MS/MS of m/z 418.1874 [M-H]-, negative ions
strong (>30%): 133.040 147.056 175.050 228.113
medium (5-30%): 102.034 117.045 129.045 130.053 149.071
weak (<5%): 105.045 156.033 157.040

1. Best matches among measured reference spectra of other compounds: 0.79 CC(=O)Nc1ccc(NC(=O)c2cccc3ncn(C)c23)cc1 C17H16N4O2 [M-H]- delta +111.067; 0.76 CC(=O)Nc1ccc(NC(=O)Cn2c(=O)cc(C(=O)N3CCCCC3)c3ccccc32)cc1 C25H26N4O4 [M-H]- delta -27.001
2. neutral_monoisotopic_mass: 419.1957
3. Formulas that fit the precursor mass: C16H30FN7OS2 (+2.3 ppm), C23H25N5O3 (-2.5 ppm), C12H31Cl2N9O3 (+4.7 ppm); 55 CHNOPSFCl formulas within 5 ppm
4. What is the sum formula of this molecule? C23H25N5O3
5. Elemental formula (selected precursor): C23H24N5O3-
6. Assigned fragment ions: 228.113 C13H14N3O-; 175.050 C9H7N2O2-; 149.071 C8H9N2O-; 147.056 C8H7N2O-; 133.040 C7H5N2O-; 129.045 C8H5N2-; 117.045 C7H5N2-; 102.034 C7H4N-
7. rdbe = 14
8. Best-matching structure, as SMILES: CC(=O)Nc1ccc(NC(=O)Cn2nc(C(=O)N3CCCCC3)c3ccccc32)cc1
9. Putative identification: N-(4-ACETAMIDOPHENYL)-2-[3-(PIPERIDINE-1-CARBONYL)-1H-INDAZOL-1-YL]ACETAMIDE
10. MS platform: Orbitrap ID-X
11. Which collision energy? NCE 60%
